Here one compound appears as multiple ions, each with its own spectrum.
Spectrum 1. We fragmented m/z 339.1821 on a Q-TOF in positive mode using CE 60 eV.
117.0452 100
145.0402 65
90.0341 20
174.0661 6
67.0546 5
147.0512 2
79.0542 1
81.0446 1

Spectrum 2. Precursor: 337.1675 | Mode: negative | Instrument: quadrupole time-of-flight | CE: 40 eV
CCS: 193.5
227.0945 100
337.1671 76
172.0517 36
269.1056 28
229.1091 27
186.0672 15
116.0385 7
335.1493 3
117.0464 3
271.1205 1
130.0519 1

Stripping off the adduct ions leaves 338.1748 from 339.1821 as [M+H]+; 338.1748 from 337.1675 as [M-H]-.
Question: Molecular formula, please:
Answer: C19H22N4O2
Question: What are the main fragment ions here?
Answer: from the [M+H]+ precursor, 174.0661 C9H8N3O+; 145.0402 C8H5N2O+; 117.0452 C7H5N2+; 90.0341 C6H4N+; 67.0546 C5H7+
Question: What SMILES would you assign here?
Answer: O=C(CC1C=CCC1)N1CCN(C(=O)c2ccc3[nH]cnc3c2)CC1
